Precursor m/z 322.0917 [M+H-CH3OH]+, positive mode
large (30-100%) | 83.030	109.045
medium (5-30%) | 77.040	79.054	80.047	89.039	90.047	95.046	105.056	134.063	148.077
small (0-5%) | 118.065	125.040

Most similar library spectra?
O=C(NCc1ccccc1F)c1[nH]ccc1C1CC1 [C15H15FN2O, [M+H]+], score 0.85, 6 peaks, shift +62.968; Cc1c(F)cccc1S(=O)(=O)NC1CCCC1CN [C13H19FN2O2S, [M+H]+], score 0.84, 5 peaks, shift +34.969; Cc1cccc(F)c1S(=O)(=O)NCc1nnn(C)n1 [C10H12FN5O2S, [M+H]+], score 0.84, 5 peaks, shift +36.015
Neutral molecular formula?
C17H20FNO4S
Formula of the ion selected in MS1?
C16H17FNO3S+
Give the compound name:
2-fluoro-N-[2-methoxy-1-(3-methoxyphenyl)ethyl]-3-methylbenzene-1-sulfonamide
Structure, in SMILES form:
COCC(NS(=O)(=O)c1cccc(C)c1F)c1cccc(OC)c1
MS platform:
Bruker timsTOF Pro 2
Collision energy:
60 eV
CCS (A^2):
168.4
